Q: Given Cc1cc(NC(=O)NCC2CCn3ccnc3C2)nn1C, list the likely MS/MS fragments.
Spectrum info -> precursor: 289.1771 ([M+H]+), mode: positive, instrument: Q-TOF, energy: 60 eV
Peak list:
+++ [> 30 %]: m/z 178.0989 [C9H12N3O+] 121.0769 [C7H9N2+]
++ [5–30 %]: m/z 135.0924 [C8H11N2+] 133.0775 [C8H9N2+] 120.0683 [C7H8N2+] 119.0608 [C7H7N2+] 112.0874 [C5H10N3+] 107.0611 [C6H7N2+] 97.0639 [C6H9O+] 95.0608 [C5H7N2+] 82.0530 [C4H6N2+] 81.0450 [C4H5N2+]
